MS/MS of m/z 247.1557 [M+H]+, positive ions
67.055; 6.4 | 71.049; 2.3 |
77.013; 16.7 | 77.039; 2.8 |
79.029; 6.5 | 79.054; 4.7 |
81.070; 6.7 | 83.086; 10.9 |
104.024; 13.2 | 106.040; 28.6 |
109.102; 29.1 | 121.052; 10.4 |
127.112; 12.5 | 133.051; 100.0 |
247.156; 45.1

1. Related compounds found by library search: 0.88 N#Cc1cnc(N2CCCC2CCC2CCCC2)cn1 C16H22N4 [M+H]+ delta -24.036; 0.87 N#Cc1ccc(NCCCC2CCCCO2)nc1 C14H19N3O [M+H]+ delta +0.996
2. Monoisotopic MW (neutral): 246.1481
3. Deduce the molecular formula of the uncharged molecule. C13H18N4O
4. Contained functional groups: nitrile
5. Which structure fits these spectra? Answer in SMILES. CC(C)C1OCCC1CNc1cnc(C#N)cn1
6. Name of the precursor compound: 5-({[(2R,3R)-2-(propan-2-yl)oxolan-3-yl]methyl}amino)pyrazine-2-carbonitrile
7. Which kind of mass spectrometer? Bruker timsTOF Pro 2
8. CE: stepped 20/40/60 eV
9. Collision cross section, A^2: 159.4
